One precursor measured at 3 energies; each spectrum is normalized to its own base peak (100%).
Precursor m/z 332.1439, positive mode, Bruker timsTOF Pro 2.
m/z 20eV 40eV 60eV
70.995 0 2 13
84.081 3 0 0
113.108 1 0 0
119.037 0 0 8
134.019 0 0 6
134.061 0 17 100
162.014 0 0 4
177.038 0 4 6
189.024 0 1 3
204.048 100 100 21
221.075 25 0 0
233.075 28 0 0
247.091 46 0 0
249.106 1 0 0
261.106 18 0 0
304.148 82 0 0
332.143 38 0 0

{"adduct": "[M+H]+", "formula": "C17H21N3O2S", "smiles": "COc1ccc(-c2nc(CN3CCCNC(=O)C3C)cs2)cc1"}
